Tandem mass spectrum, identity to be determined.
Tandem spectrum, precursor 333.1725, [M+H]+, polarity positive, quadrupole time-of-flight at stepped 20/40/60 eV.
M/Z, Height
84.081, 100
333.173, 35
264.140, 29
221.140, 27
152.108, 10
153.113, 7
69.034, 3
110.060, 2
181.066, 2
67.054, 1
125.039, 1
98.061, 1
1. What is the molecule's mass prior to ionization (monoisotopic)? 332.1649
2. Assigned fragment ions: 264.140 C15H19FNO2+, 153.113 C7H13N4+, 84.081 C5H10N+
3. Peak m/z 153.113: C7H13N4+
4. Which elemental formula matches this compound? C17H21FN4O2
5. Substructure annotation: amide; benzene ring; piperidine; aryl fluoride
6. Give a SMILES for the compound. O=C(CCCOc1cccc(F)c1)N1CCCC(n2cncn2)C1
